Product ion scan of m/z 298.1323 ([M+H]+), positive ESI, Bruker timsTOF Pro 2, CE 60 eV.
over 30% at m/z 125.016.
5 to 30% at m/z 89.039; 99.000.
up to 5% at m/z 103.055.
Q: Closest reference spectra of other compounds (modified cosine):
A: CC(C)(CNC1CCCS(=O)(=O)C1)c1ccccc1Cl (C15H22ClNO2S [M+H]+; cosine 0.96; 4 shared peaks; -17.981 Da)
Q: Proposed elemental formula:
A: C14H20ClN3O2
Q: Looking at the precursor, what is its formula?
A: C14H21ClN3O2+
Q: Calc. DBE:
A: 6
Q: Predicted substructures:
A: amide, urea, benzene ring, aryl chloride
Q: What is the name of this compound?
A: 2-(carbamoylamino)-N-[1-(2-chlorophenyl)-2-methylpropyl]-N-methylacetamide
Q: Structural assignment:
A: CC(C)C(c1ccccc1Cl)N(C)C(=O)CNC(N)=O
